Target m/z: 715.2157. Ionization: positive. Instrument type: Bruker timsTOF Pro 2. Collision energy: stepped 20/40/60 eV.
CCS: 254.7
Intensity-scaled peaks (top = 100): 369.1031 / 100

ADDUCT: [2M+Na]+
NEUTRAL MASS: 346.1129
FORMULA: C18H16F2N2O3
